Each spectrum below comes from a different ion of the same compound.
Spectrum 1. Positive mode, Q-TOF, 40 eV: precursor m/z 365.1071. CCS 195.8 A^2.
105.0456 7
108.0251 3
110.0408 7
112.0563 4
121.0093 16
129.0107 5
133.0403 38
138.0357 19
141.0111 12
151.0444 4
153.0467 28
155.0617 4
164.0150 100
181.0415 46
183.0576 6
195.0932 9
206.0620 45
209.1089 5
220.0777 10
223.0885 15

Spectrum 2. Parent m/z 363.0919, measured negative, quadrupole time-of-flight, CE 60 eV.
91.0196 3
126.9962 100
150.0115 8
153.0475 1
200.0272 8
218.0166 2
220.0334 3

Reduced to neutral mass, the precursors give 364.0998 from 365.1071 as [M+H]+, 364.0992 from 363.0919 as [M-H]-.
Formula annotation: C18H18ClFN2O3. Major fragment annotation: from the [M+H]+ precursor, 206.0620 C11H9FNO2+, 181.0415 C10H10ClO+, 164.0150 C8H3FNO2+, 153.0467 C9H10Cl+, 138.0357 C7H5FNO+. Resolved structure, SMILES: CC(C)C(Oc1ccc(Cl)cc1)C(=O)Nc1ccc(F)c(C(N)=O)c1.
